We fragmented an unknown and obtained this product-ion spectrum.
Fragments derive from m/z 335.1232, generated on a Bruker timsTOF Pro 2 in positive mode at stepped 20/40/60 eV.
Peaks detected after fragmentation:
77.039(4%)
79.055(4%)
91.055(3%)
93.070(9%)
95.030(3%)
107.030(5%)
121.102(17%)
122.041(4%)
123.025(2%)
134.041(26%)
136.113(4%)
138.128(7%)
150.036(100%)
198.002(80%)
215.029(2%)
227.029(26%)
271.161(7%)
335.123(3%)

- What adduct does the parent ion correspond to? [M+H]+
- Neutral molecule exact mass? 334.1151
- Identify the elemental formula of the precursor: C17H20FN2O2S+
- Major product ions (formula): 198.002 C8H5FNO2S+, 134.041 C8H5FN+, 121.102 C9H13+
- What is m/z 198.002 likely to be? C8H5FNO2S+
- What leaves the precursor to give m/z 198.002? C9H15N
- Hallmark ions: 77.039 = phenyl
- what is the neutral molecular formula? C17H19FN2O2S
- Total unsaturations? 9
- Structural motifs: sulfonamide, benzene ring, indole, aryl fluoride
- Compound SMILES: O=S(=O)(c1c[nH]c2cccc(F)c12)N1CC2(CCC2)C1C1CC1
